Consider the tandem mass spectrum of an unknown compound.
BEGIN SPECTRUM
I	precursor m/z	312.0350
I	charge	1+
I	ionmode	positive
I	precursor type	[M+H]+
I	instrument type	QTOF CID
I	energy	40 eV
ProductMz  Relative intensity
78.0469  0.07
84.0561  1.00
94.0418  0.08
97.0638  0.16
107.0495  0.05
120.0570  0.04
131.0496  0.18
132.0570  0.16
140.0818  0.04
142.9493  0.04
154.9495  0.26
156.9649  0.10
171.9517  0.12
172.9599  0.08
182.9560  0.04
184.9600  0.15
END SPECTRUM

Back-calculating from [M+H]+, 312.0350 - 1.0073 yields a neutral mass of 311.0277 Da.
Elemental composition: C12H14BrN3O2, +2.5 ppm, RDBE 7.
Consistent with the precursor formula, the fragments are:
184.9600 C7H6BrO+, loss of C5H9N3O
172.9599 C6H6BrO+, loss of C6H9N3O
156.9649 C6H6Br+, loss of C6H9N3O2
154.9495 C6H4Br+, loss of C6H11N3O2
131.0496 C9H7O+, loss of C3H8BrN3O
94.0418 C4H4N3+, loss of C8H11BrO2
84.0561 C3H6N3+, loss of C9H9BrO2
Fragment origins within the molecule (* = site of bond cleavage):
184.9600 *COc1ccc(Br)cc1
172.9599 *Oc1ccc(Br)cc1
156.9649 *c1ccc(Br)cc1
154.9495 *c1ccc(Br)cc1
Identified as 1-(4-bromophenoxy)-3-(4-methyl-1H-1,2,3-triazol-1-yl)propan-2-ol (C12H14BrN3O2); SMILES: Cc1cn(CC(O)COc2ccc(Br)cc2)nn1
